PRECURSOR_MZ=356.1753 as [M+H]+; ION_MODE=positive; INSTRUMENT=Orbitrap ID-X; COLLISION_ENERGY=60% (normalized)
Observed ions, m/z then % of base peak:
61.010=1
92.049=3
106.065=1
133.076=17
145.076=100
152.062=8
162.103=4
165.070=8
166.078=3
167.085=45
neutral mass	355.1685
candidate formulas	C15H25N5O3S (+0.6 ppm), C23H21N3O (-1.2 ppm), C14H27ClFN3O4 (+1.7 ppm); 24 CHNOPSFCl formulas within 5 ppm
formula	C23H21N3O
fragments	167.085 C13H11+; 165.070 C13H9+; 162.103 C9H12N3+; 145.076 C9H9N2+; 133.076 C8H9N2+
smiles	O=C(NCCc1nc2ccccc2[nH]1)C(c1ccccc1)c1ccccc1
